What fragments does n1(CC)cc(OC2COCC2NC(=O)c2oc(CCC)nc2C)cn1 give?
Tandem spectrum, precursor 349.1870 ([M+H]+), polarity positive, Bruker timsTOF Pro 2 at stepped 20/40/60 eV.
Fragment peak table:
m/z;intensité;attribution
349.1876;100;C17H25N4O4+
124.0767;60;C7H10NO+
152.0717;43;C8H10NO2+
96.0815;37;C6H10N+
181.0982;34;C9H13N2O2+
331.1770;11;C17H23N4O3+
221.1291;10;C12H17N2O2+
169.0981;9;C8H13N2O2+
Collision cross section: 186.6
